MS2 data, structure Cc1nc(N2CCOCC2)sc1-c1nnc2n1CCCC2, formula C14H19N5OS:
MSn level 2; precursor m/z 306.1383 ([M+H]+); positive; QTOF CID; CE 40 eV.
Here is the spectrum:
above 30% of base peak: 306.139 [C14H20N5OS+] | 5-30%: 130.033; 161.095; 183.059 [C8H11N2OS+]; 194.075; 198.070; 209.072; 210.070; 219.070 [C10H11N4S+]; 265.101 [C11H15N5OS+] | below 5%: 86.007; 142.033; 150.103; 152.030; 162.103; 208.056; 221.087 [C10H13N4S+]; 262.111 [C12H16N5S+]; 264.092 [C11H14N5OS+]; 273.158
CCS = 173.4
